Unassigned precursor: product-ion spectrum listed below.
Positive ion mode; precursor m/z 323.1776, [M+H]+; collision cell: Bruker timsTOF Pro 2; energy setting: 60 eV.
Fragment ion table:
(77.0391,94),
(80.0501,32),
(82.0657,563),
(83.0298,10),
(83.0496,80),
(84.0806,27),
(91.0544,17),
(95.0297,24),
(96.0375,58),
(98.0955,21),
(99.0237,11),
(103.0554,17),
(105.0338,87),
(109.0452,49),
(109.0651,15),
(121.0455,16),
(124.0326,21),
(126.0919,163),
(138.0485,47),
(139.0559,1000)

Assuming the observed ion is [M+H]+, M is 323.1776 - 1.0073 = 322.1703 Da.
Taking C17H23FN2O3 from the 30 candidates at 10 ppm (+3.3 ppm error, RDBE 7).
Candidate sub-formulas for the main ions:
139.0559 C8H8FO+, loss of C9H16N2O2
138.0485 C8H7FO+, loss of C9H17N2O2
126.0919 C7H12NO+, loss of C10H12FNO2
109.0452 C7H6F+, loss of C10H18N2O3; fluorobenzyl
105.0338 C7H5O+, loss of C10H19FN2O2
96.0375 C6H5F+, loss of C11H19N2O3
83.0496 C5H7O+, loss of C12H17FN2O2
82.0657 C5H8N+, loss of C12H16FNO3
77.0391 C6H5+, loss of C11H19FN2O3; phenyl
Fragment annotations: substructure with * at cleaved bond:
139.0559 *Cc1ccc(OC)c(F)c1
138.0485 *Cc1ccc(OC)c(F)c1
109.0452 *Cc1ccc(*)c(F)c1
105.0338 *c1ccc(OC)c(*)c1
Solution: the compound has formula C17H23FN2O3 and SMILES C1CN(C(=O)CCc2ccc(OC)c(F)c2)CCC1CC(N)=O.
